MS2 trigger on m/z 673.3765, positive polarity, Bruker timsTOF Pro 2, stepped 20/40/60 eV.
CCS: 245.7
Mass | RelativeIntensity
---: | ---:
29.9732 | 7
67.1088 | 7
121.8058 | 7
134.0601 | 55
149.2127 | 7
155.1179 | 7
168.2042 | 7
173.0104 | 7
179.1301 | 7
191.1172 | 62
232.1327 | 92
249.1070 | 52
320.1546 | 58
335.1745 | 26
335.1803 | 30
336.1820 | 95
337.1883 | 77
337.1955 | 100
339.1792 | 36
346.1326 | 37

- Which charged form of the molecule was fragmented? [2M+H]+
- Based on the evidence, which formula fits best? C21H24N2O2
- Canonical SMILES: CC(CC(=O)N(Cc1cccc(C(N)=O)c1)C1CC1)c1ccccc1
